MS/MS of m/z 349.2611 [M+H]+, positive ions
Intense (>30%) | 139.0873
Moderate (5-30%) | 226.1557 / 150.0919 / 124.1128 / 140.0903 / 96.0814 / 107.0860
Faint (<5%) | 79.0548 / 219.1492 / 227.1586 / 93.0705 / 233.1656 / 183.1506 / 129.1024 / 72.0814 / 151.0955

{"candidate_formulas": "C17H37N2O3P (-1.0 ppm), C18H37ClN2O2 (-1.5 ppm), C19H32N4O2 (+3.7 ppm), C14H30F2N8 (-6.7 ppm); 12 CHNOPSFCl formulas within 10 ppm", "formula": "C19H32N4O2", "rdbe": "6", "smiles": "C1CC(NC(=O)N2CC3CC=CCC3C2)CCN1CC(=O)NCCC", "instrument": "Bruker timsTOF Pro 2", "collision_energy": "40 eV", "ccs": "195.4"}
